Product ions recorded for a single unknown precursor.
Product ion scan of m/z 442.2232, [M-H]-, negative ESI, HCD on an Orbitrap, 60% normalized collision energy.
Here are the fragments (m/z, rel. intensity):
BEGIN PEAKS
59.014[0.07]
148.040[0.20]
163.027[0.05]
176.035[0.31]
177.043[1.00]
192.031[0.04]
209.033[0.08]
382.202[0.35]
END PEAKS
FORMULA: C25H33NO6
GROUPS: ester, lactam, phenol, alcohol, benzene ring
SMILES: CC(=O)OC1C(O)CC2(C)C(CCC(C)C23Cc2c(O)cc4c(c2O3)CNC4=O)C1(C)C
NAME: Chartarlactam K
REPORTED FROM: Stachybotrys chartarum
